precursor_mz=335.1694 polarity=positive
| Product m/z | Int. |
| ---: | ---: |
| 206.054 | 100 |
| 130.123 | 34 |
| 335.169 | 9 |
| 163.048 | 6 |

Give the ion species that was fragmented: [M+H]+. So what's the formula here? C14H21F3N4O2. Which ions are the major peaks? 206.054 C7H7F3N3O+; 163.048 C6H6F3N2+; 130.123 C7H16NO+. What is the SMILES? CC1CN(C(=O)NCc2nccn2CC(F)(F)F)CC(C)(C)O1. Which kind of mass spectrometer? Bruker timsTOF Pro 2. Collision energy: 20 eV. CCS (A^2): 178.0.
